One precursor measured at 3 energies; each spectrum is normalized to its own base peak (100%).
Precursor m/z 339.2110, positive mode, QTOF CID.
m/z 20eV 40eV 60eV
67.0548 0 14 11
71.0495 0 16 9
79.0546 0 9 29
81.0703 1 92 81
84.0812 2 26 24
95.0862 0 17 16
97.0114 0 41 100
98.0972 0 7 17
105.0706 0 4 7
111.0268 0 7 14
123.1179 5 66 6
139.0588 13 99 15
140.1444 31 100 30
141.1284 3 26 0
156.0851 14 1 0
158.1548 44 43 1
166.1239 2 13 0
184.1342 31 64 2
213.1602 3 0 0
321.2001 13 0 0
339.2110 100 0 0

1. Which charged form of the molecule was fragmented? [M+H]+
2. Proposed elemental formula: C18H30N2O2S
3. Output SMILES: CC(C)(CNC(=O)N1CCCC1(CO)CC(C)C)c1cccs1
4. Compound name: 2-(hydroxymethyl)-N-[2-methyl-2-(thiophen-2-yl)propyl]-2-(2-methylpropyl)pyrrolidine-1-carboxamide
